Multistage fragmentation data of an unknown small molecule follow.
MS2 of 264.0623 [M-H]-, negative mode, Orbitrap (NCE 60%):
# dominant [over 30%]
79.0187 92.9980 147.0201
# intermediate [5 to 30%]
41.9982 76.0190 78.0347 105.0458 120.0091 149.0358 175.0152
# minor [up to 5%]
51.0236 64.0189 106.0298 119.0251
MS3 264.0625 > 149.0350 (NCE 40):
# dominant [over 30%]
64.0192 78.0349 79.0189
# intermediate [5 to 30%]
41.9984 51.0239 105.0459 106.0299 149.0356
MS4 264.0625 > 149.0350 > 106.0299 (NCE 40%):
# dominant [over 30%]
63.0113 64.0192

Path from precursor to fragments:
C11H10N3O5- -(C4H5NO3)-> C7H5N2O2- -(CHNO)-> C6H4NO-
Which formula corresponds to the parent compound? C11H11N3O5
Candidate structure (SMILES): Cc1oc2nc[nH]c(=O)c2c1C(=O)NC(C)C(=O)O
